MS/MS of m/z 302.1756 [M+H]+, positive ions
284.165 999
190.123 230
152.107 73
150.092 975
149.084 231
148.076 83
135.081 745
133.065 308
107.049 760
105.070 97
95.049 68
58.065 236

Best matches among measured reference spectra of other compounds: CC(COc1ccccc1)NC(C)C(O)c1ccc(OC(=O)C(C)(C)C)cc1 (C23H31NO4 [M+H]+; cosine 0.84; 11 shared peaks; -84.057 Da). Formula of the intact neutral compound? C18H23NO3. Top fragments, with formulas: 284.165 C18H22NO2+, 150.092 C9H12NO+, 135.081 C9H11O+, 133.065 C9H9O+, 107.049 C7H7O+. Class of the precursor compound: Phenylpropanes. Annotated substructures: phenol, alcohol, secondary amine, benzene ring. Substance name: isoxsuprine. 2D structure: CC(COc1ccccc1)NC(C)C(O)c1ccc(O)cc1. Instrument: Orbitrap ID-X. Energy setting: NCE 30.
